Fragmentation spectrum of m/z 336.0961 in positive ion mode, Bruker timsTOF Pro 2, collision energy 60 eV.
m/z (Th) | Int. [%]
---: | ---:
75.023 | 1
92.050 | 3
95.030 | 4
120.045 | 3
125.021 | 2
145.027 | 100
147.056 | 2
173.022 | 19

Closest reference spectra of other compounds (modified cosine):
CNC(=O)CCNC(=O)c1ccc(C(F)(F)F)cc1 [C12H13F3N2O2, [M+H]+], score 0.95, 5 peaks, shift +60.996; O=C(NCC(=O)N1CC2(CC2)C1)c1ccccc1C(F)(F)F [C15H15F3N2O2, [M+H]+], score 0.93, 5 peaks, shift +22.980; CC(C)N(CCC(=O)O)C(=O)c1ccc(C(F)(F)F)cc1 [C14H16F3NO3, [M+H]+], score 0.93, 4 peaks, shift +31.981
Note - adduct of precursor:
[M+H]+
Determine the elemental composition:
C16H12F3N3O2
Can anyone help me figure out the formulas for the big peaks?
173.022 C8H4F3O+; 145.027 C7H4F3+; 92.050 C6H6N+
Functional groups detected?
amide, benzene ring, furan, pyrimidine, trifluoromethyl
Any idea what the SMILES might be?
Cc1oc2ncnc(NC(=O)c3ccccc3C(F)(F)F)c2c1C
